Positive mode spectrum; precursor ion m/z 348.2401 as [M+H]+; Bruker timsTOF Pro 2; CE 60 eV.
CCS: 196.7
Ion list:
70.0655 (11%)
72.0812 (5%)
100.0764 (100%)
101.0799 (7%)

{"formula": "C18H29N5O2", "name": "1-{4-[4-methyl-6-(propan-2-yl)pyrimidin-2-yl]piperazin-1-yl}-2-(morpholin-4-yl)ethan-1-one", "smiles": "Cc1cc(C(C)C)nc(N2CCN(C(=O)CN3CCOCC3)CC2)n1"}
